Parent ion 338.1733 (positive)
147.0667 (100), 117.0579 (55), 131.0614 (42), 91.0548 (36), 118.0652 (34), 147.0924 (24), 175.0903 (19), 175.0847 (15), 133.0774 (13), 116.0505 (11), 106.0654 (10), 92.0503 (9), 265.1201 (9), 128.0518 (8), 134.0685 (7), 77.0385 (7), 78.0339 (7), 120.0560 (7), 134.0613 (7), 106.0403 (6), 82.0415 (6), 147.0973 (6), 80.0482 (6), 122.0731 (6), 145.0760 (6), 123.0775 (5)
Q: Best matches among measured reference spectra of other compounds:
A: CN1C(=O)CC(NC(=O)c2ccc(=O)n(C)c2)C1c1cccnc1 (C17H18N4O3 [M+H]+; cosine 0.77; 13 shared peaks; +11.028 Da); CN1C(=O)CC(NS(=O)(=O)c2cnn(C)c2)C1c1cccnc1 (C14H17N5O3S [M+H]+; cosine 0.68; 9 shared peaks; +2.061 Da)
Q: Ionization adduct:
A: [M+H]+
Q: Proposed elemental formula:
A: C17H19N7O
Q: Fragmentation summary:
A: 147.0667 C7H7N4+, 131.0614 C8H7N2+, 117.0579 C8H7N+
Q: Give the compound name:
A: (4R,5S)-4-({1,6-dimethyl-1H-pyrazolo[3,4-d]pyrimidin-4-yl}amino)-1-methyl-5-(pyridin-3-yl)pyrrolidin-2-one
Q: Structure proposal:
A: Cc1nc(NC2CC(=O)N(C)C2c2cccnc2)c2cnn(C)c2n1
Q: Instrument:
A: Bruker timsTOF Pro 2
Q: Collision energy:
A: 60 eV
Q: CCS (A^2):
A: 274.1
